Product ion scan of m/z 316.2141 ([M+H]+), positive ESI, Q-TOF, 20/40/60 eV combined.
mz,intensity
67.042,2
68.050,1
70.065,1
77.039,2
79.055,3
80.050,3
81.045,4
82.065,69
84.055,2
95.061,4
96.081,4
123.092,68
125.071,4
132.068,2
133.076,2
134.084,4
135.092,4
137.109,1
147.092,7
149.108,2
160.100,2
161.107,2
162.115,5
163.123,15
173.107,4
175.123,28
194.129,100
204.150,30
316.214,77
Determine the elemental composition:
C17H25N5O
2D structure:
CCCc1nc(CN2CCCC2c2nc3c([nH]2)CCCC3)no1
